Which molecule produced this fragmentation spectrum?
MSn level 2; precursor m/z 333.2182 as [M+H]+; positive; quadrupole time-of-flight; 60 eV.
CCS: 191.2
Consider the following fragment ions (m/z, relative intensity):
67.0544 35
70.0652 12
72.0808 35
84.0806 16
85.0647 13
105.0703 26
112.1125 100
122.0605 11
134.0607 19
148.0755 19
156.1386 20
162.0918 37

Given [M+H]+, one obtains M = 333.2182 - 1.0073 = 332.2109 Da.
Candidate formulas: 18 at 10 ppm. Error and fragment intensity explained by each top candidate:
C12H28N8OS +0.7 ppm, 78%
C19H28N2O3 +2.8 ppm, 100%
C17H25FN6 -4.7 ppm, 87%
C13H29N6O2P +5.9 ppm, 84%
Discriminating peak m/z 134.0607: C19H28N2O3 explains as C8H8NO+; C17H25FN6 has no candidate.
Given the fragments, C19H28N2O3 is the most plausible formula (+2.8 ppm; RDBE 7).
Reading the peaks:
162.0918 C10H12NO+, loss of C9H17NO2
156.1386 C9H18NO+, loss of C10H11NO2
148.0755 C9H10NO+, loss of C10H19NO2
112.1125 C7H14N+, loss of C12H15NO3
105.0703 C8H9+, loss of C11H20N2O3
72.0808 C4H10N+, loss of C15H19NO3; valine immonium
67.0544 C5H7+, loss of C14H22N2O3
Product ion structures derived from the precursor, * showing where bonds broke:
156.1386 *C(NC1CCOCC1)C(C)C
148.0755 *Nc1ccc2c(c1)CCCO2
72.0808 *NC(*)C(C)C
Answer: C19H28N2O3, C1COc2ccc(NC(=O)C(NC3CCOCC3)C(C)C)cc2C1
Stereochemistry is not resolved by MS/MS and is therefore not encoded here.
